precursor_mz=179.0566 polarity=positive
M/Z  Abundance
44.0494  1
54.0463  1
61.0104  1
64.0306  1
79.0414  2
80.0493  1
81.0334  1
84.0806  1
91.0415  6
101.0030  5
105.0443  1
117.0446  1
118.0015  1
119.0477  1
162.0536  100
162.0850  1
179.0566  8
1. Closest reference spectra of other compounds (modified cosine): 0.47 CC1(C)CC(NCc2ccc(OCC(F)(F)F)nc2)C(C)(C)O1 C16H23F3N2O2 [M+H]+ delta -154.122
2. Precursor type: [M+H]+
3. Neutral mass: 178.0491
4. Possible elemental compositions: C7H6N4O2 (+1.4 ppm), C7H14OS2 (+4.0 ppm)
5. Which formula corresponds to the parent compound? C7H6N4O2
6. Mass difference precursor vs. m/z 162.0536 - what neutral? HO
7. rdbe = 7
8. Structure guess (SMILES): Nc1n[n+]([O-])c2ccccc2[n+]1[O-]
9. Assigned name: Tirapazamine
10. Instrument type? Orbitrap ID-X
11. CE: 30% (normalized)
